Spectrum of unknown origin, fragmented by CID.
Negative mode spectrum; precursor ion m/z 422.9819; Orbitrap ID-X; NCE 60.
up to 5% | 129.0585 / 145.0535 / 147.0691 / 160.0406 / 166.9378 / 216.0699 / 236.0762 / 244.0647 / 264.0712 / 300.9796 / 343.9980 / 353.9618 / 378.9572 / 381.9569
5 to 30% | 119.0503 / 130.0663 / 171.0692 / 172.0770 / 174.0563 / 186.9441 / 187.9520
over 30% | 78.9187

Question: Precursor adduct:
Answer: [M-H]-
Question: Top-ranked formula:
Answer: C17H14BrFN2O3S
Question: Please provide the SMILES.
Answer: c1(F)cc(Br)ccc1NS(=O)(=O)c1ccc(-c2c(C)noc2C)cc1
Question: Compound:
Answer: N-(4-BROMO-2-FLUOROPHENYL)-4-(3,5-DIMETHYL-1,2-OXAZOL-4-YL)BENZENE-1-SULFONAMIDE
